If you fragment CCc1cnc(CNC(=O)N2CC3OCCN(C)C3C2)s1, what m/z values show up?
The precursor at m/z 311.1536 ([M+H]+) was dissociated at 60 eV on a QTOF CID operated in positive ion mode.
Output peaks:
65.039:11[C5H5+] 68.050:3[C4H6N+] 70.065:6[C4H8N+] 72.081:3[C4H10N+] 82.066:15[C5H8N+] 83.061:4[C4H7N2+] 83.074:5[C5H9N+] 84.069:3[C4H8N2+] 85.010:3 86.061:11[C4H8NO+] 93.058:4[C6H7N+] 97.011:7[C5H5S+] 97.077:9[C5H9N2+] 98.060:3[C5H8NO+] 99.027:91 99.092:3[C5H11N2+] 100.076:3[C5H10NO+] 114.091:7[C6H12NO+] 126.038:100[C6H8NS+] 143.119:9[C7H15N2O+]
CCS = 176.0
